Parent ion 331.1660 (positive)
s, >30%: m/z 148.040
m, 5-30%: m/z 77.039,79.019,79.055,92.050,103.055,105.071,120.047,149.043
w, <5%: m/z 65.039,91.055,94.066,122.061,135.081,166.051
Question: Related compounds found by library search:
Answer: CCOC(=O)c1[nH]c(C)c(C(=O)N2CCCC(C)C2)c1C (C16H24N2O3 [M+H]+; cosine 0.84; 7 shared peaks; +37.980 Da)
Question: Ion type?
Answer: [M+H]+
Question: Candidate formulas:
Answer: C18H22N2O4 (+2.3 ppm), C15H29ClF2OS (-2.6 ppm), C14H26F3O3P (+4.7 ppm), C16H21F3N2O2 (+9.7 ppm); 48 CHNOPSFCl formulas within 10 ppm
Question: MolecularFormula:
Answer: C18H22N2O4
Question: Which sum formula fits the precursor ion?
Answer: C18H23N2O4+
Question: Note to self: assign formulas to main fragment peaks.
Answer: 148.040 C8H6NO2+, 135.081 C9H11O+, 120.047 C7H6NO+, 105.071 C8H9+, 103.055 C8H7+, 92.050 C6H6N+, 79.055 C6H7+, 77.039 C6H5+
Question: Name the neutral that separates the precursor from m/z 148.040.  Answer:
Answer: C10H17NO2
Question: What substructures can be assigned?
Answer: ester; amide; methoxy; benzene ring
Question: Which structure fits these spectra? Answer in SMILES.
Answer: COC(=O)c1[nH]c(C)c(C(=O)NCCc2ccccc2OC)c1C
Question: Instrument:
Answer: Bruker timsTOF Pro 2
Question: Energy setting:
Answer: 60 eV
Question: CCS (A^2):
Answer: 180.4
